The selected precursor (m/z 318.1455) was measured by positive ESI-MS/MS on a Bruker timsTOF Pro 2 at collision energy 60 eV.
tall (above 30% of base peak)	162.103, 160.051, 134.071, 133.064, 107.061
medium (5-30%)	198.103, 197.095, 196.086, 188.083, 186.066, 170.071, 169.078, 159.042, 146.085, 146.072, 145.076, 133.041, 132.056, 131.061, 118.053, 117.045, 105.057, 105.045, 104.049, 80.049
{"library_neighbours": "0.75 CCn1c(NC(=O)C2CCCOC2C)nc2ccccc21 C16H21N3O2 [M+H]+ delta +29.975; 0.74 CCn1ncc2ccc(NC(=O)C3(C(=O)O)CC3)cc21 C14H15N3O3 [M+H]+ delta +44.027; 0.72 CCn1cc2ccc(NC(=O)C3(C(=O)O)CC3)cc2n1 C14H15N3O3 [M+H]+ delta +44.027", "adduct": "[M+H]+", "neutral_mass": "317.1376", "candidate_formulas": "C9H16F5N7 (-1.6 ppm), C16H19N3O4 (+2.1 ppm), C14H24NO5P (-3.1 ppm), C11H19F4N3O3 (+6.2 ppm), C12H25ClFNO5 (-7.3 ppm); 41 CHNOPSFCl formulas within 10 ppm", "formula": "C16H19N3O4", "groups": "carboxylic acid; amide; benzene ring; pyrazole", "name": "4-[(1-ethyl-1H-indazol-6-yl)carbamoyl]oxane-4-carboxylic acid", "smiles": "CCn1ncc2ccc(NC(=O)C3(C(=O)O)CCOCC3)cc21"}
